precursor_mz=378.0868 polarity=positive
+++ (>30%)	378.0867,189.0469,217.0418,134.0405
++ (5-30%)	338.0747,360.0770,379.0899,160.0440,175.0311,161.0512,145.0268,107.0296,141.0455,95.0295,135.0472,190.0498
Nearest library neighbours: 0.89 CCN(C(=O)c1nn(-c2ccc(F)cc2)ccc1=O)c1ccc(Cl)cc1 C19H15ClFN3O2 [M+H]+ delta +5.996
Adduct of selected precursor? [M+H]+
Candidate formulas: C16H21Cl2NO5 (-0.4 ppm), C18H11F4N3O2 (+2.1 ppm), C19H15N5S2 (+7.0 ppm), C8H15ClF3N9OS (+9.1 ppm); 146 CHNOPSFCl formulas within 10 ppm
Neutral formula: C18H11F4N3O2
Tentative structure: O=C(Nc1ccccc1C(F)(F)F)c1nn(-c2ccc(F)cc2)ccc1=O
Common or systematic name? 1-(4-fluorophenyl)-4-oxo-N-[2-(trifluoromethyl)phenyl]-1,4-dihydropyridazine-3-carboxamide
Which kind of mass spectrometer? Bruker timsTOF Pro 2
Which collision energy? 20/40/60 eV combined
CCS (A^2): 177.9
